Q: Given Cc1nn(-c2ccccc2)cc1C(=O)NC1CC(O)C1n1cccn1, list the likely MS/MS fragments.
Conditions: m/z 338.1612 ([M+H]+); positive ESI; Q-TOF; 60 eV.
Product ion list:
77.039 (135, C6H5+), 89.039 (175), 103.054 (32), 104.050 (96, C7H6N+), 116.050 (449), 127.055 (73), 128.063 (158), 130.066 (119), 131.063 (35), 133.076 (65), 142.053 (134, C9H6N2+), 144.045 (119), 145.050 (74), 156.069 (60, C10H8N2+), 157.077 (65, C10H9N2+), 185.072 (999, C11H9N2O+)
